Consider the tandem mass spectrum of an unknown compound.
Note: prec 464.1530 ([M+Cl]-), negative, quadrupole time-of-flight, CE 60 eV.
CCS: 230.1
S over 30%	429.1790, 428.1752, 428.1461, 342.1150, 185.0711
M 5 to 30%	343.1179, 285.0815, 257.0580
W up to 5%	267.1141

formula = C23H28ClN3O3
smiles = O=C(Nc1ccc(Cl)c(CN2CCOCC2)c1)c1cccc(CN2CCOCC2)c1
